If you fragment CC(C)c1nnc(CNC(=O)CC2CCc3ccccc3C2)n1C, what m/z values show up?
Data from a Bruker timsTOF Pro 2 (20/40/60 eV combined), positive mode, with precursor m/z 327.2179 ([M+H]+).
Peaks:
m/z (Th) | abundance
--- | ---
327.2186 | 100
155.1298 | 75
138.1032 | 46
126.1031 | 31
129.0704 | 23
111.0795 | 7
128.0623 | 6
110.0718 | 4
84.0814 | 3
127.0547 | 2
CCS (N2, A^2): 177.4
